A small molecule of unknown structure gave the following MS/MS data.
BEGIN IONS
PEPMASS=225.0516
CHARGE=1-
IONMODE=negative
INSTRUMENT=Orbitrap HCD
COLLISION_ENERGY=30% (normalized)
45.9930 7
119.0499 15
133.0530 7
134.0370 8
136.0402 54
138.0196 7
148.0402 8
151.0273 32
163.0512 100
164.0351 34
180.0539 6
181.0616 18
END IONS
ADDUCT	[M-H]-
NEUTRAL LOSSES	CO2 (carbon dioxide) to 181.0616
FORMULA	C9H10N2O5
CLASS	Carboxylic acids and derivatives / Amino acids, peptides, and analogues
NAME	3-Nitro-L-tyrosine
SMILES	NC(Cc1ccc(O)c([N+](=O)[O-])c1)C(=O)O
